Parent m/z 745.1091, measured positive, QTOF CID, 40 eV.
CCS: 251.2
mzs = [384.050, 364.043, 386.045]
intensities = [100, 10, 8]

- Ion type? [2M+Na]+
- Neutral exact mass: 361.0596
- MolecularFormula: C15H14F3NO4S
